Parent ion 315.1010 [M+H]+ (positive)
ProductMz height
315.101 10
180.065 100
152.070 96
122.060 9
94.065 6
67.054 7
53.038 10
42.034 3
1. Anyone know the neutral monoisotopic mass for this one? 314.0936
2. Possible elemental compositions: C9H14F4N6S (+0.1 ppm), C13H18N2O5S (+0.3 ppm), C11H12F2N6O3 (-0.5 ppm); 30 CHNOPSFCl formulas within 5 ppm
3. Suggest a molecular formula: C13H18N2O5S
4. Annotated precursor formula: C13H19N2O5S+
5. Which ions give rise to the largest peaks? 180.065 C9H10NO3+, 152.070 C8H10NO2+, 53.038 C4H5+
6. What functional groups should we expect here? amide; sulfone; methoxy; pyridine
7. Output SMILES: C1CS(=O)(=O)CC1NC(=O)Cn1cc(OC)c(=O)cc1C
8. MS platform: Orbitrap ID-X, MSn scans merged into one pseudo-MS2
9. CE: merged NCE 20/30/40/60
